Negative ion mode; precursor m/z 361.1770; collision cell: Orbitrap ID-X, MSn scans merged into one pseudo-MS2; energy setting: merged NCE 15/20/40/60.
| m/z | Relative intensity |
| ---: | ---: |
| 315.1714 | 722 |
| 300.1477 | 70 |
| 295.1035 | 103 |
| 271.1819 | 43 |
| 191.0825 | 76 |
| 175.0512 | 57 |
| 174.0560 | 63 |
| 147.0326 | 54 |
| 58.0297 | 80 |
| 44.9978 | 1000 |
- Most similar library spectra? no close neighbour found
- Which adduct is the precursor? [M+HCOO]-
- Molecular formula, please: C18H24N2O3
- So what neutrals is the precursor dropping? CH2O2 (formic acid from the adduct) to 315.1714
- Annotated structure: CN1CCOc2ccc(NC(=O)CCC3CCCC3)cc2C1=O
